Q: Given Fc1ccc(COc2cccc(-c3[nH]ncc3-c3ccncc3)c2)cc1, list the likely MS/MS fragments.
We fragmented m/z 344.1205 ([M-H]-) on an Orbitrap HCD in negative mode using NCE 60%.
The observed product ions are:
234.0666 100
206.0607 11
178.0659 3
